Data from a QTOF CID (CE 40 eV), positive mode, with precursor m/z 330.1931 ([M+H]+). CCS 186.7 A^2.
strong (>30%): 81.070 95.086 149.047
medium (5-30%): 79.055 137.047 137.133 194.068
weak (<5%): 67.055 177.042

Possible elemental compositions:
C14H24FN5O3 (-1.5 ppm), C17H23N5O2 (+2.0 ppm), C17H31NOS2 (+3.4 ppm), C14H24F5N3 (-9.8 ppm); 26 CHNOPSFCl formulas within 10 ppm
Formula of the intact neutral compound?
C17H23N5O2
Main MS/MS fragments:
149.047 C6H5N4O+; 95.086 C7H11+; 81.070 C6H9+
Which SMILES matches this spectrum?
CC1(C)C2CCC1(C)C(NC(=O)Cn1[nH]cc3c(=O)ncnc1-3)C2
